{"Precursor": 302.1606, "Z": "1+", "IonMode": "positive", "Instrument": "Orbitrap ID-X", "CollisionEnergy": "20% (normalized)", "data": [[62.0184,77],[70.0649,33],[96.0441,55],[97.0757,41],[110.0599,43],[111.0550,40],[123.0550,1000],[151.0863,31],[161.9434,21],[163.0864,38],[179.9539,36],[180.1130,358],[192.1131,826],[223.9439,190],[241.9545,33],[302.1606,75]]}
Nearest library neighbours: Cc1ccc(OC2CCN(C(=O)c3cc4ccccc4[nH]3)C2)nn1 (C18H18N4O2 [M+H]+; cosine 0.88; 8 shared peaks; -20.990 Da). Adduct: [M+H]+. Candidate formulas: C11H24FNO7 (-1.2 ppm), C15H19N5O2 (-1.8 ppm), C14H23NO6 (+2.6 ppm), C8H24FN7S2 (+4.8 ppm), C10H22F3N5S (-4.9 ppm); 11 CHNOPSFCl formulas within 5 ppm. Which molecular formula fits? C15H19N5O2. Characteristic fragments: 70.0649 = pyrrolinium (proline/pyrrolidine immonium). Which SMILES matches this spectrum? Cc1ccc(OC2CCN(C(=O)c3c(C)n[nH]c3C)C2)nn1.
